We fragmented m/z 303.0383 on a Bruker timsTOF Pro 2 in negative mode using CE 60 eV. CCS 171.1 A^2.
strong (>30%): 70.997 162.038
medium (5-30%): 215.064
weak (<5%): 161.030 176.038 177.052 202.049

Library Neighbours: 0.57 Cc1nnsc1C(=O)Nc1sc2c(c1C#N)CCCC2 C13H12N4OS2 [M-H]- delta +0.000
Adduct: [M-H]-
Neutral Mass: 304.0453
Formula: C13H12N4OS2
Smiles: Cc1nnsc1C(=O)Nc1nc2c(C)cc(C)cc2s1
